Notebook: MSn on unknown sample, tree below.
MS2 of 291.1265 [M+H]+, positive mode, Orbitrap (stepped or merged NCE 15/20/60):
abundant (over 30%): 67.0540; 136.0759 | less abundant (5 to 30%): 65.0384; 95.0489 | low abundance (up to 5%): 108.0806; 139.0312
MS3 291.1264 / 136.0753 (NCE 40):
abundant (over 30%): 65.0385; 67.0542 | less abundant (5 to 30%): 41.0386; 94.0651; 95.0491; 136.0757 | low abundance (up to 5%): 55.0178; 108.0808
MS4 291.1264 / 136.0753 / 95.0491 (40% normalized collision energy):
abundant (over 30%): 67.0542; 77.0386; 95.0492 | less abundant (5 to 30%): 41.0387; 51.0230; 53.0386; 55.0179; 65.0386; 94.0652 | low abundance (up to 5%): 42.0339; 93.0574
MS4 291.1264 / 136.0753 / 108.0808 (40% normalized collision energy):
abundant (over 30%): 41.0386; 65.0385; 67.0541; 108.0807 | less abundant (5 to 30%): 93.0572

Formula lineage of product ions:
C16H20ClN2O+, minus C8H10ClN gives C8H10NO+, minus C2H3N gives C6H7O+
C16H20ClN2O+, minus C8H10ClN gives C8H10NO+, minus CO gives C7H10N+
Which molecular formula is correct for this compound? C16H19ClN2O. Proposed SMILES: Cc1nc2c(o1)CCCC2NC(C)c1ccccc1Cl.
